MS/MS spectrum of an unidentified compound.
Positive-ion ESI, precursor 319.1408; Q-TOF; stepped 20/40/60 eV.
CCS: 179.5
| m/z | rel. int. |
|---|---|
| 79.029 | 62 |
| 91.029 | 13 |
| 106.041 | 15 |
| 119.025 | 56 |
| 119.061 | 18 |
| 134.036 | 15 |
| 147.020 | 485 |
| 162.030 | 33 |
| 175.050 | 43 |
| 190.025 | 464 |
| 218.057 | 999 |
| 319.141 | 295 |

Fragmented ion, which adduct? [M+H]+
Formula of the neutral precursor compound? C15H18N4O4
Can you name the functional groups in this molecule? amide, pyridine, pyrimidine
Can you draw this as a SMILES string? CCn1c(=O)[nH]c(=O)c2cc(C(=O)NCC3CCOC3)cnc21
